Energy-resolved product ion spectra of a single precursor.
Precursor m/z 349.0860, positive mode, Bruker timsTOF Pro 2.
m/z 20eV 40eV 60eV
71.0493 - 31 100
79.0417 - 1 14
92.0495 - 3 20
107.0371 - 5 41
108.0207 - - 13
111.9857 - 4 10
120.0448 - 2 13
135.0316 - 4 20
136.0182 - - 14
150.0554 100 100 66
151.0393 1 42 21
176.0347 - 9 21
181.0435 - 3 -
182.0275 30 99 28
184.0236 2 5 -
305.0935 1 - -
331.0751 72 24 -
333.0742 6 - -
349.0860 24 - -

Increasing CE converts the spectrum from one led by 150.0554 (C8H8NO2+) to one led by 71.0493 (C4H7O+).
Which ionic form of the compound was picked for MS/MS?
[M+H]+
Annotate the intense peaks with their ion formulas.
331.0751 C16H15N2O4S+; 182.0275 C8H8NO2S+; 176.0347 C9H6NO3+; 151.0393 C8H7O3+; 150.0554 C8H8NO2+; 135.0316 C7H5NO2+; 120.0448 C7H6NO+; 108.0207 C6H4O2+
Q: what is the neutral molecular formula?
C16H16N2O5S
Connectivity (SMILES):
COc1cc(NC(=O)c2csc(C3CCCO3)n2)ccc1C(=O)O
